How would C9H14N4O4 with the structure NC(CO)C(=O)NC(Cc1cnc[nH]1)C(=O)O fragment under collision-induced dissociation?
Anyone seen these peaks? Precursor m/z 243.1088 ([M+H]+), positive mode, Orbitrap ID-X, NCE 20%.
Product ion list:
strong (>30%): 156.0770 [C6H10N3O2+] 110.0714 [C5H8N3+]
medium (5-30%): 225.0988 [C9H13N4O3+] 243.1094 [C9H15N4O4+] 197.1036 [C8H13N4O2+] 208.0721 [C9H10N3O3+] 166.0615 [C7H8N3O2+] 167.0932 [C7H11N4O+]
weak (<5%): 60.0445 [C2H6NO+] 152.0821 [C7H10N3O+] 195.0880 [C8H11N4O2+] 179.0931 [C8H11N4O+]
